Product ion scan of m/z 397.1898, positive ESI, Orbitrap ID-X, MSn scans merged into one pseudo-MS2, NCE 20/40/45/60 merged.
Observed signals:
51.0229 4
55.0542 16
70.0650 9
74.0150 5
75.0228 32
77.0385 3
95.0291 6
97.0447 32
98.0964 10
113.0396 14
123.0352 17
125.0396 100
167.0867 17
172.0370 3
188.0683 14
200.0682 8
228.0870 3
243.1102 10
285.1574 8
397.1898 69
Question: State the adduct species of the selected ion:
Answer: [M+H]+
Question: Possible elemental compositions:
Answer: C21H24F4N2O (+0.1 ppm), C16H22F2N8O2 (-2.2 ppm), C11H25FN10O3S (+2.4 ppm), C10H28Cl2F2N10 (-4.6 ppm), C19H24N8S (-4.9 ppm); 47 CHNOPSFCl formulas within 5 ppm
Question: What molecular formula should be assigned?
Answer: C21H24F4N2O
Question: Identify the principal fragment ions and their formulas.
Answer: 243.1102 C12H14F3N2+; 188.0683 C9H9F3N+; 167.0867 C10H12FO+; 125.0396 C7H6FO+; 113.0396 C6H6FO+; 97.0447 C6H6F+; 75.0228 C6H3+; 55.0542 C4H7+
Question: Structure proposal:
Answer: Fc1ccc(OCCCCN2CCN(c3cccc(C(F)(F)F)c3)CC2)cc1
